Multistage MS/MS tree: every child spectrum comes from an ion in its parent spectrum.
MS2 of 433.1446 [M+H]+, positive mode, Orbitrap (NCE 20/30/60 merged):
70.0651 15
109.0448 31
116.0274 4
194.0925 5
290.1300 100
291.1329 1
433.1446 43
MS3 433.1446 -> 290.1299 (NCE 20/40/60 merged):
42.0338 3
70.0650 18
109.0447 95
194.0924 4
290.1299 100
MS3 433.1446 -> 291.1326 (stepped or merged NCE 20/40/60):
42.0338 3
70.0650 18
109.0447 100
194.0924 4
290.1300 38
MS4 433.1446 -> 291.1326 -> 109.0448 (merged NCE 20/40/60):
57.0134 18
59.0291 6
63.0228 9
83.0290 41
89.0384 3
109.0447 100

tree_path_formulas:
C19H22FN6O3S+ -(C4H5N3OS)-> C15H17FN3O2+
formula	C19H21FN6O3S
smiles	Cc1nnc(NC(=O)CN2CCC3(CC2)NC(=O)N(Cc2ccc(F)cc2)C3=O)s1
